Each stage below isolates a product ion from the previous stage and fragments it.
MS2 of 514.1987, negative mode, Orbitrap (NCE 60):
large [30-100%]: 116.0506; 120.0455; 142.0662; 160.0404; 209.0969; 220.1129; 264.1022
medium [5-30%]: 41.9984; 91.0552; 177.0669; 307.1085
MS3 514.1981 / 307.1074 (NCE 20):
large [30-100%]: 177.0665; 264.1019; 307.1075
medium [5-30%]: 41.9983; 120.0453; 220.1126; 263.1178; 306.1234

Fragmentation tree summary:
C29H28N3O6-, minus C11H13NO3 gives C18H15N2O3-
Precursor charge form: [M+HCOO]-. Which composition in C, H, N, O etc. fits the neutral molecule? C28H27N3O4. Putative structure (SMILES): COC(=O)C(Cc1ccccc1)NC(=O)C(Cc1c[nH]c2ccccc12)NC(=O)c1ccccc1.
